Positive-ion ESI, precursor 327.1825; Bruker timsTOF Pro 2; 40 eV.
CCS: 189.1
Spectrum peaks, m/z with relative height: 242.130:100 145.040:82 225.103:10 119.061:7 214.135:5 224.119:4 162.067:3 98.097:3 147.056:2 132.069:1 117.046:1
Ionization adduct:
[M+H]+
exact_mass_neutral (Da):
326.1743
Deduce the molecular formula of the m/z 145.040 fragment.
C8H5N2O+
Anyone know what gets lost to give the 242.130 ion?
C4H7NO
What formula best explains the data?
C18H22N4O2
Functional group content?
amide, pyridine
Give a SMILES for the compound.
C=CCNC(=O)C1(NC(=O)c2c[nH]c3ncccc23)CCCCC1
